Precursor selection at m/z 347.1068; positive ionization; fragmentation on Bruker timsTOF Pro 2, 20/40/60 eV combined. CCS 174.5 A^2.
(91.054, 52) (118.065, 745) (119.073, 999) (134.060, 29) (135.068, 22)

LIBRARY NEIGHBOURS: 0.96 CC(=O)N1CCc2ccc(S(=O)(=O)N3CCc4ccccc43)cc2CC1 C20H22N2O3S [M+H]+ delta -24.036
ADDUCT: [M+H]+
FORMULA: C17H18N2O4S
SMILES: O=S(=O)(c1ccc(NC(C)=O)c(OC)c1)N1CCc2ccccc21
